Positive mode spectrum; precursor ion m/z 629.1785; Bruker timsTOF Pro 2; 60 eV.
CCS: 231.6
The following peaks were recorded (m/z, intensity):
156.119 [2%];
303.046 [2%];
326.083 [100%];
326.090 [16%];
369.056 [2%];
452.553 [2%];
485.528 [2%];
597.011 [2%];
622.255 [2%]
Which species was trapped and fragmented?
[2M+Na]+
Which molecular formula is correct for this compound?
C13H18FNO4S
Which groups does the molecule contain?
methoxy; sulfonamide; benzene ring; pyrrolidine; aryl fluoride
SMILES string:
COCC1CC(OC)CN1S(=O)(=O)c1ccc(F)cc1
Substance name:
(2S,4S)-1-(4-fluorobenzenesulfonyl)-4-methoxy-2-(methoxymethyl)pyrrolidine
